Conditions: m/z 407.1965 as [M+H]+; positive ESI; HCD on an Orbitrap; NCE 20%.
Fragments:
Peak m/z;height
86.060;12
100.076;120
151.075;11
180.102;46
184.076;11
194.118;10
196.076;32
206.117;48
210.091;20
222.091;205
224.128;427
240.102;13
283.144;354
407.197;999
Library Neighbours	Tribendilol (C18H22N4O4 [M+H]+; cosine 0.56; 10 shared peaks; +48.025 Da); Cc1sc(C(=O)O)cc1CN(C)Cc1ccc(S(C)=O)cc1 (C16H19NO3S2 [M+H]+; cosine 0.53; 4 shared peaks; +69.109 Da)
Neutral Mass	406.1893
Candidate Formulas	C24H26N2O4 (-0.1 ppm), C12H26F4N8OS (+1.4 ppm), C20H30F3O3P (+1.9 ppm); 56 CHNOPSFCl formulas within 5 ppm
Formula	C24H26N2O4
Fragments	283.144 C17H19N2O2+, 224.128 C12H18NO3+, 222.091 C15H12NO+, 206.117 C12H16NO2+, 100.076 C5H10NO+
Class	Organoheterocyclic compounds > Indoles and derivatives > Carbazoles
Name	carvedilol
Smiles	COc1ccccc1OCCNCC(O)COc1cccc2[nH]c3ccccc3c12
